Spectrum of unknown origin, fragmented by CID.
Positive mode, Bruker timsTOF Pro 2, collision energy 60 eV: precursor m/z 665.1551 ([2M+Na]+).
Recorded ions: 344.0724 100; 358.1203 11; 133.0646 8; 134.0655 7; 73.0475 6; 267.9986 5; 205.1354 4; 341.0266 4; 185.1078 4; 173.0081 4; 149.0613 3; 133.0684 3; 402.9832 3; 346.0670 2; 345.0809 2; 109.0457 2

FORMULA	C16H16FNO3S
SMILES	Cc1cc(F)cc(S(=O)(=O)NC2c3ccccc3CC2O)c1
